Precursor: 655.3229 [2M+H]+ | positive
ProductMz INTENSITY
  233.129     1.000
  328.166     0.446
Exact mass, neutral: 327.1583
So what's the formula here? C18H21N3O3
Can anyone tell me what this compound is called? 3-[(2S,4R)-4-methoxy-2-[(pyridin-3-yloxy)methyl]pyrrolidine-1-carbonyl]-5-methylpyridine
Propose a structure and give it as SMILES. COC1CC(COc2cccnc2)N(C(=O)c2cncc(C)c2)C1
Instrument: Bruker timsTOF Pro 2
Which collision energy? 20/40/60 eV combined
Collision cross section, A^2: 247.9
